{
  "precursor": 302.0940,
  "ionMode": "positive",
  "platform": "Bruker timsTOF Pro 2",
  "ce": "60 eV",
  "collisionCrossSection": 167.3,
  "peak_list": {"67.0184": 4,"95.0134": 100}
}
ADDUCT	[M+H]+
FORMULA	C15H12FN3O3
GROUPS	amide, benzene ring, furan, aryl fluoride
SMILES	CC(NC(=O)c1ccoc1)c1nc(-c2cccc(F)c2)no1
NAME	N-{1-[3-(3-fluorophenyl)-1,2,4-oxadiazol-5-yl]ethyl}furan-3-carboxamide
